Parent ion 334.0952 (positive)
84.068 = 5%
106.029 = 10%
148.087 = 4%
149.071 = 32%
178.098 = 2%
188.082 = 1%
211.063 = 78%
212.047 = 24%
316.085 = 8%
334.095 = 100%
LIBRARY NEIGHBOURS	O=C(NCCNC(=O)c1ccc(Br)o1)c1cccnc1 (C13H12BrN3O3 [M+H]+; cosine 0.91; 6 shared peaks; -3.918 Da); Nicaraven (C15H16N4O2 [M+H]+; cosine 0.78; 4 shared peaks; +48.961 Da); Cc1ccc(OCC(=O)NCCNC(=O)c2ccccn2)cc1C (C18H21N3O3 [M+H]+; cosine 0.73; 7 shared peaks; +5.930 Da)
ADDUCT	[M+H]+
CANDIDATE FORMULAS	C16H16ClN3O3 (-0.3 ppm), C9H16ClN9OS (-2.3 ppm), C10H20FNO8S (-4.3 ppm); 33 CHNOPSFCl formulas within 5 ppm
FORMULA	C16H16ClN3O3
FRAGMENTS	316.085 C16H15ClN3O2+; 212.047 C10H11ClNO2+; 211.063 C10H12ClN2O+; 149.071 C8H9N2O+; 148.087 C8H10N3+; 106.029 C6H4NO+; 84.068 C4H8N2+
RDBE	10
GROUPS	amide; benzene ring; pyridine; aryl chloride
SMILES	O(CC(=O)NCCNC(=O)c1cccnc1)c1ccccc1Cl
INSTRUMENT	Orbitrap ID-X
COLLISION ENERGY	20% (normalized)
